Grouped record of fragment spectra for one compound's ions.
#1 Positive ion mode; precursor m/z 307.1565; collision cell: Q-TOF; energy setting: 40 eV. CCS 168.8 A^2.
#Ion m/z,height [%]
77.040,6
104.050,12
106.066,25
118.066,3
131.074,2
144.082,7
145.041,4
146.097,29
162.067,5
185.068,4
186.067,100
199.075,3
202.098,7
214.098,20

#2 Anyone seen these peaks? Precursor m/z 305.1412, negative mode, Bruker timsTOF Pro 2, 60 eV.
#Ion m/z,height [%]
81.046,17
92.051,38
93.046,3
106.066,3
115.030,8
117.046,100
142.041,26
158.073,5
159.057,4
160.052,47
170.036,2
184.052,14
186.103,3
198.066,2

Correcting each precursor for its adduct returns 306.1492 from 307.1565 as [M+H]+; 306.1485 from 305.1412 as [M-H]-.
Q: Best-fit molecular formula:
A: C18H18N4O
Q: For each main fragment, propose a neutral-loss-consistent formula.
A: from the [M-H]- precursor, 160.052 C8H6N3O-, 142.041 C8H4N3-, 117.046 C7H5N2-, 92.051 C6H6N-, 81.046 C4H5N2-
Q: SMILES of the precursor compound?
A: O=c1[nH]c(NC2CCN(c3ccccc3)C2)nc2ccccc12
